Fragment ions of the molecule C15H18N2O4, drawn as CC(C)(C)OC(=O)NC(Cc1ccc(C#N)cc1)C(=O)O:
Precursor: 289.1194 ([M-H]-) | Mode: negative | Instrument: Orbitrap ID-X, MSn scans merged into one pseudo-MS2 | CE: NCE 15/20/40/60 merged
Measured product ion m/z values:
**MODERATE (5-30%)** 41.9984,126.0349,215.0453
**MAJOR (>30%)** 102.0350,116.0506,128.0506,172.0401
